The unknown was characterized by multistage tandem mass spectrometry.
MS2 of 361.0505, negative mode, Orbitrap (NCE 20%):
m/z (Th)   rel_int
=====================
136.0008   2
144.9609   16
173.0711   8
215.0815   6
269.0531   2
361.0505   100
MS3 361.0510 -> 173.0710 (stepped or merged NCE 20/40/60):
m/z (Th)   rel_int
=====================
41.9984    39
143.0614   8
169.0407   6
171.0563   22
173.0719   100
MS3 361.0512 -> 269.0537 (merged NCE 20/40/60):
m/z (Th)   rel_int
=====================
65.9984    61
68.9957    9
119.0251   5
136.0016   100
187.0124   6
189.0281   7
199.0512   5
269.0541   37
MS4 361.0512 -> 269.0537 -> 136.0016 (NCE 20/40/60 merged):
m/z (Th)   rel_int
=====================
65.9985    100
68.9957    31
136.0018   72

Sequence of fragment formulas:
C18H15Cl2N2O2- -(C8H6Cl2O)-> C10H9N2O-
{"adduct": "[M-H]-", "formula": "C18H16Cl2N2O2", "smiles": "CC(=O)N1CCCc2ccc(NC(=O)c3ccc(Cl)cc3Cl)cc21"}
